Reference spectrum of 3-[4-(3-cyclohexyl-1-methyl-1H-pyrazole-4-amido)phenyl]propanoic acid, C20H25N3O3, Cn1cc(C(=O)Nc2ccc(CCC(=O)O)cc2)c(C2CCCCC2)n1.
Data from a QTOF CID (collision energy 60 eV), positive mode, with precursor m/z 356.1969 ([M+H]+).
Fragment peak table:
82.029 (17); 83.060 (19); 91.055 (15)
95.061 (23); 109.040 (100); 117.058 (14)
118.065 (23); 123.056 (62); 132.076 (24)
145.077 (21); 173.108 (39)
